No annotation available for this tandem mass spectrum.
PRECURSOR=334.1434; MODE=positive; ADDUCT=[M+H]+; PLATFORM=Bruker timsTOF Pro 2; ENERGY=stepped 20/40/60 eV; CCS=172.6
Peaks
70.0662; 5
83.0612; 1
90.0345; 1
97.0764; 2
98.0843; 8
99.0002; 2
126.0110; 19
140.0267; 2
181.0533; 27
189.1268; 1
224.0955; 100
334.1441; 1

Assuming [M+H]+, what neutral mass results? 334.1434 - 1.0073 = 333.1361 Da.
Of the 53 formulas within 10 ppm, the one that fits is C16H20ClN5O (+1.5 ppm, RDBE 9).
Product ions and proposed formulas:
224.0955 C11H15ClN3+, loss of C5H6N2O
181.0533 C9H10ClN2+, loss of C7H11N3O
126.0110 C6H5ClN+, loss of C10H16N4O
98.0843 C5H10N2+, loss of C11H11ClN3O
70.0662 C4H8N+, loss of C12H13ClN4O
Our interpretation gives 4-[(3-chloropyridin-4-yl)methyl]-2-(3-cyclopropyl-1,2,4-oxadiazol-5-yl)-1-methylpiperazine (C16H20ClN5O): CN1CCN(Cc2ccncc2Cl)CC1c1nc(C2CC2)no1
